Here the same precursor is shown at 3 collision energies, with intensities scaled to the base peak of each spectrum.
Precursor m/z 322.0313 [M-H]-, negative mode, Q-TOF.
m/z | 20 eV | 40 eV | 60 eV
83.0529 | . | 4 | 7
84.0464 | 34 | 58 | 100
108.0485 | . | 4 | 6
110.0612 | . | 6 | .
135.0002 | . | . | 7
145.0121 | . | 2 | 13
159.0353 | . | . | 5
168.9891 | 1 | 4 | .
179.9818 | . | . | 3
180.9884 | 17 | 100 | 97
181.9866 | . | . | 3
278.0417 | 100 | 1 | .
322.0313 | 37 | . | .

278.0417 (C14H13ClNOS-) dominates at low energy and 84.0464 (C4H6NO-) at high energy.
So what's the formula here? C15H14ClNO3S
Please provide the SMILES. Cc1c(CNC(=O)C2(C(=O)O)CC2)sc2ccc(Cl)cc12
Name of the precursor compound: 1-{[(5-chloro-3-methyl-1-benzothiophen-2-yl)methyl]carbamoyl}cyclopropane-1-carboxylic acid
